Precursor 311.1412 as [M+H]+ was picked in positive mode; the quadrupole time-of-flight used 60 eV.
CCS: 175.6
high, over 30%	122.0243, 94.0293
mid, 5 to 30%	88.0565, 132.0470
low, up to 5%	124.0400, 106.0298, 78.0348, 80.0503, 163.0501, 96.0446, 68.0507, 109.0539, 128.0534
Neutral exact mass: 310.1329
Which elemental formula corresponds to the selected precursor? C15H20FN2O4+
Peak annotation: 132.0470 C5H7FNO2+, 94.0293 C5H4NO+, 88.0565 C4H7FN+
Calculated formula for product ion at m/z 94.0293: C5H4NO+
m/z 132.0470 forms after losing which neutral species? C10H13NO2
Formula: C15H19FN2O4
SMILES: CC(C)Oc1ccc(C(=O)N2CC(F)CC2CC(=O)O)cn1
